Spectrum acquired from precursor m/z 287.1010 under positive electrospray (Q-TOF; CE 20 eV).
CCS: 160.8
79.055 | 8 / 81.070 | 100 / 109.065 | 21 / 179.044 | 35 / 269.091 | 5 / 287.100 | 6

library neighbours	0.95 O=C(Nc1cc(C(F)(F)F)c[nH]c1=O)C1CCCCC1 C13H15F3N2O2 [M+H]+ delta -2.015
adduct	[M+H]+
formula	C13H13F3N2O2
fragments	269.091 C13H12F3N2O+, 179.044 C6H6F3N2O+, 109.065 C7H9O+, 81.070 C6H9+, 79.055 C6H7+
smiles	O=C(Nc1cc(C(F)(F)F)c[nH]c1=O)C1CC=CCC1
name	N-[2-oxo-5-(trifluoromethyl)-1,2-dihydropyridin-3-yl]cyclohex-3-ene-1-carboxamide
